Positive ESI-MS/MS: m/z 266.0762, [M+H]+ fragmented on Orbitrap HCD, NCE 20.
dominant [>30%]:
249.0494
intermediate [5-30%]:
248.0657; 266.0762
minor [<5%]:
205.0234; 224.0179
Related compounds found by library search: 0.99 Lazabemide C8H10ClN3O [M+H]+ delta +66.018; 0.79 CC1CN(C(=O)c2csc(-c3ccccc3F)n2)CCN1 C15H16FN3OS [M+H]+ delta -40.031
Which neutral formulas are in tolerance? C7H15F3NO4P (-0.6 ppm), C8H15ClF3NO3 (-1.3 ppm), C12H12FN3OS (+1.6 ppm), C11H14ClF2NO2 (+3.1 ppm); 11 CHNOPSFCl formulas within 5 ppm
So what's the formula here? C12H12FN3OS
What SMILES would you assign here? NCCNC(=O)c1ncsc1-c1cccc(F)c1
Name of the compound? N-(2-Aminoethyl)-5-(3-fluorophenyl)-1,3-thiazole-4-carboxamide
